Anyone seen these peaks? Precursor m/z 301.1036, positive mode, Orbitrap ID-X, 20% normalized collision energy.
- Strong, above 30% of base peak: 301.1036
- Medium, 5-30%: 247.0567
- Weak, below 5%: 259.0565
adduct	[M+H]+
formula	C13H20N2O2S2
fragments	247.0567 C9H15N2O2S2+
smiles	O=S(=O)(c1cccs1)N1CCCN(C2CCC2)CC1
